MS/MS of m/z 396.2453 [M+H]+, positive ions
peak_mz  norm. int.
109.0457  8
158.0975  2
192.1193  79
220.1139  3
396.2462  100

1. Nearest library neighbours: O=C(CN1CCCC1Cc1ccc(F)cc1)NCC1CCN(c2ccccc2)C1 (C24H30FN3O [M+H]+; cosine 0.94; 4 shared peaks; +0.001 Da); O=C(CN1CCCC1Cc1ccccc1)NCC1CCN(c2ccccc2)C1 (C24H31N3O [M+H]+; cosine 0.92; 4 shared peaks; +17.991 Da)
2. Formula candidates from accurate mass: C15H33N5O7 (+0.1 ppm), C16H32ClF2N7 (+1.1 ppm), C24H30FN3O (+1.9 ppm), C23H35ClFNO (-2.8 ppm), C19H30F5N3 (+5.1 ppm); 37 CHNOPSFCl formulas within 10 ppm
3. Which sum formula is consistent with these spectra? C24H30FN3O
4. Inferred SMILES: O=C(CN1CCCC1Cc1cccc(F)c1)NCC1CCN(c2ccccc2)C1
5. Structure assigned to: 2-{2-[(3-fluorophenyl)methyl]pyrrolidin-1-yl}-N-[(1-phenylpyrrolidin-3-yl)methyl]acetamide
6. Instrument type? Bruker timsTOF Pro 2
7. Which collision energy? stepped 20/40/60 eV
8. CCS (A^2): 192.6
